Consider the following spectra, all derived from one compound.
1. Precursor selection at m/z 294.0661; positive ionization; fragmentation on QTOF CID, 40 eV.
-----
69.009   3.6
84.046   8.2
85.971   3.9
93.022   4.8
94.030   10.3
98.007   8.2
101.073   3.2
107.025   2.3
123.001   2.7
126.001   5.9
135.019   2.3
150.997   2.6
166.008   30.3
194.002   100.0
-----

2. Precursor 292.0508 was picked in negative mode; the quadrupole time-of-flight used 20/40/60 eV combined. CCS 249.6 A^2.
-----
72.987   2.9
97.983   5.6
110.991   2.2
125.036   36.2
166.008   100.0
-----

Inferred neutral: 293.0588 from 294.0661 as [M+H]+; 293.0581 from 292.0508 as [M-H]-
{"formula": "C11H11N5O3S", "fragments": "from the [M+H]+ precursor, 194.002 C7H4N3O2S+; 166.008 C6H4N3OS+; 94.030 C5H4NO+; 84.046 C4H6NO+; 69.009 C2HN2O+", "smiles": "NC(=O)C1(NC(=O)Nc2nnc(-c3ccco3)s2)CC1", "name": "1-({[5-(furan-2-yl)-1,3,4-thiadiazol-2-yl]carbamoyl}amino)cyclopropane-1-carboxamide"}
